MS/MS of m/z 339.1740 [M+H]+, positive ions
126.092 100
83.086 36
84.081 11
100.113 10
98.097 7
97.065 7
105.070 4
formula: C17H26N2O3S
fragments: 126.092 C7H12NO+, 100.113 C6H14N+, 98.097 C6H12N+, 84.081 C5H10N+, 83.086 C6H11+
diagnostic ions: 84.081 = tetrahydropyridinium (piperidine type)
smiles: CC1CCN(C(=O)NCCS(=O)(=O)CCc2ccccc2)CC1
name: 4-methyl-N-[2-(2-phenylethanesulfonyl)ethyl]piperidine-1-carboxamide
instrument: Bruker timsTOF Pro 2
collision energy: 40 eV
ccs: 180.8
